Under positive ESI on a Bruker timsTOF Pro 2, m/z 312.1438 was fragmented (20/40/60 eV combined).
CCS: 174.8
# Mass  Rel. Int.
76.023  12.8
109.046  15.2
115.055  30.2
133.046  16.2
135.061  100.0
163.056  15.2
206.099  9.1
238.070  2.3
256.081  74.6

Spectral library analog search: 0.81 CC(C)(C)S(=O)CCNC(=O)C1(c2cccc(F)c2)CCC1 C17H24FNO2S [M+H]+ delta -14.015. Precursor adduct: [M+H]+. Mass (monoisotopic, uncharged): 311.1355. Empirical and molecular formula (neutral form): C16H22FNO2S. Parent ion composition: C16H23FNO2S+. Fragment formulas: 256.081 C12H15FNO2S+, 135.061 C9H8F+, 133.046 C9H6F+. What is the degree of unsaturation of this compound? 6. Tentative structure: S(=O)(CCNC(=O)C1(c2ccc(F)cc2)CC1)C(C)(C)C.
